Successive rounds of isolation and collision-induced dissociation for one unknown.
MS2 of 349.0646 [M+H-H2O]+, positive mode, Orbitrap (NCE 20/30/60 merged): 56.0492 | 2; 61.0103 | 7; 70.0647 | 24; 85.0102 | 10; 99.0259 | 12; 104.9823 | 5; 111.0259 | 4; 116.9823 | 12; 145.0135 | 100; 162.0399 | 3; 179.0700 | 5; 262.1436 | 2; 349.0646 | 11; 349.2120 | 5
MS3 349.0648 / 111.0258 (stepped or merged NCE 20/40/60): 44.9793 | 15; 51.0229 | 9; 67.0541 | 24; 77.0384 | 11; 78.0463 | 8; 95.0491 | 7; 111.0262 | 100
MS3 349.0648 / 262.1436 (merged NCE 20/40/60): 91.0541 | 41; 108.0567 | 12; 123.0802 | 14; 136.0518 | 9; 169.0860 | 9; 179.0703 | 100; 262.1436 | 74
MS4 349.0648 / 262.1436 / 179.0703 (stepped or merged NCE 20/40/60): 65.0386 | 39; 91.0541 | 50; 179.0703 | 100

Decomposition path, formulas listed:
C14H16F3N2OS2+, minus C8H9F3N2OS gives C6H7S+
{"formula": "C14H17F3N2O2S2", "smiles": "O=C(NCC1(O)CSCCSC1)Nc1ccc(C(F)(F)F)cc1"}
